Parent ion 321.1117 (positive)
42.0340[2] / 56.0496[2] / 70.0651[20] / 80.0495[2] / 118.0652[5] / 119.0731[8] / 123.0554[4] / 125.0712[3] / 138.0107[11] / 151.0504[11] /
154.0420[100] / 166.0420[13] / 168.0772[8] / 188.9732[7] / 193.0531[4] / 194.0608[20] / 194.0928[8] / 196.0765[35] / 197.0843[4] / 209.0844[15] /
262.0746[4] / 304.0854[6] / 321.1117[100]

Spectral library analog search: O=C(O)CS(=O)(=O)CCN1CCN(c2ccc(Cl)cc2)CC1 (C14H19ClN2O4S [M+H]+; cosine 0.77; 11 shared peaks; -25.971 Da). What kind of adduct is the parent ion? [M+H]+. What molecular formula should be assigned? C15H17ClN4O2. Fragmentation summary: 209.0844 C11H14ClN2+; 154.0420 C8H9ClN+; 70.0651 C4H8N+. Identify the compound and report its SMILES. O=c1cc(CN2CCN(c3ccc(Cl)cc3)CC2)[nH]c(=O)[nH]1. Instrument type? Orbitrap ID-X. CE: stepped or merged NCE 20/30/60.
